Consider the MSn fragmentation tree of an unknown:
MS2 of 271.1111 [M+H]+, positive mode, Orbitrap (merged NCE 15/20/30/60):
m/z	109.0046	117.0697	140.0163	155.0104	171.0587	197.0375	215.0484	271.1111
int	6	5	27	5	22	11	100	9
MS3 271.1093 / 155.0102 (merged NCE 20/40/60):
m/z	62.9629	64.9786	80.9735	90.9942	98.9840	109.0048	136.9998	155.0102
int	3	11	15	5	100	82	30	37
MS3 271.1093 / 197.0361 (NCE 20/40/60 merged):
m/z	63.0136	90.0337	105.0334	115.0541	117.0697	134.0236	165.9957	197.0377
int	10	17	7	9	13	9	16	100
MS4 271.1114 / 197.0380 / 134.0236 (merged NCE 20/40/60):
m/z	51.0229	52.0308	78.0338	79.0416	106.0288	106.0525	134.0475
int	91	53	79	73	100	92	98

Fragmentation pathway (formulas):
C12H19N2O3S+, minus C4H10O gives C8H9N2O2S+, minus CH5NS gives C7H4NO2+
1. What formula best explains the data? C12H18N2O3S
2. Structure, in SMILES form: CC(C)(C)OC(=O)Nc1ccc(S(C)(=N)=O)cc1
